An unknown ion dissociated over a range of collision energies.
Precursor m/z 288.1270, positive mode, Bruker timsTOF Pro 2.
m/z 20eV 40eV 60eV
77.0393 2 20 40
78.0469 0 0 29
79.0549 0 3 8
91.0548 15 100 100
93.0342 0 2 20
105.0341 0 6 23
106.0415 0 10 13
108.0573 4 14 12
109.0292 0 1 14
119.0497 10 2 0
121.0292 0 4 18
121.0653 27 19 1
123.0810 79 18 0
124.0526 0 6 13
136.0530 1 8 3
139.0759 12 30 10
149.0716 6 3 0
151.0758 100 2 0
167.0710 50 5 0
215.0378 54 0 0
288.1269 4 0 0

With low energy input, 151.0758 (C9H11O2+) is the prominent product ion; with high energy input, 91.0548 (C7H7+) is.
1. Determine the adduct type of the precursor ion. [M+H]+
2. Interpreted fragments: 215.0378 C9H11O4S+, 151.0758 C9H11O2+, 139.0759 C8H11O2+, 123.0810 C8H11O+, 121.0653 C8H9O+, 119.0497 C8H7O+, 108.0573 C7H8O+, 106.0415 C7H6O+
3. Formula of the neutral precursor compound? C13H21NO4S
4. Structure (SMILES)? c1c(OC)c(C)cc(OC)c1S(=O)(=O)NCC(C)C
5. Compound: 2,5-dimethoxy-4-methyl-N-(2-methylpropyl)benzene-1-sulfonamide
